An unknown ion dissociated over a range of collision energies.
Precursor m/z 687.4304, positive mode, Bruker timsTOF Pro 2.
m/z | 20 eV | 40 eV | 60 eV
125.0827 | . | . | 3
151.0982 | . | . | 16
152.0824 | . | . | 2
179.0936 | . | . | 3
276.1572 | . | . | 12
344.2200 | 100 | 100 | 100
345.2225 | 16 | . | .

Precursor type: [2M+H]+. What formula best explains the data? C17H25N7O. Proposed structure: Cc1c(NC(=O)C2Cn3c(C)nnc3CN2C)cnn1C1CCCC1.
